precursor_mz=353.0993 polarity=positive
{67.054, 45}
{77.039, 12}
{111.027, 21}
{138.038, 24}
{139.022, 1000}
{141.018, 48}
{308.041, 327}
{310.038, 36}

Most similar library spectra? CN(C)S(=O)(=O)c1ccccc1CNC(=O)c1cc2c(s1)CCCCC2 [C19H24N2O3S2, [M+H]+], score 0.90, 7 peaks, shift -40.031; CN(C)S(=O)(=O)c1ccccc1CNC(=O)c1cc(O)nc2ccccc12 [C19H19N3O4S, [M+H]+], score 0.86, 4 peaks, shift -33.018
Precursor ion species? [M+H]+
Possible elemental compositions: C16H12N6O4 (+0.1 ppm), C16H20N2O3S2 (+1.4 ppm), C14H17FN6S2 (-5.7 ppm), C10H20ClF3N4O2S (-7.8 ppm); 120 CHNOPSFCl formulas within 10 ppm
Give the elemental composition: C16H20N2O3S2
Main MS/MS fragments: 308.041 C14H14NO3S2+; 139.022 C7H7OS+
What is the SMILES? Cc1cc(C(=O)NCc2ccccc2S(=O)(=O)N(C)C)sc1C
Instrument: Bruker timsTOF Pro 2
Collision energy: stepped 20/40/60 eV
Collision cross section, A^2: 180.9
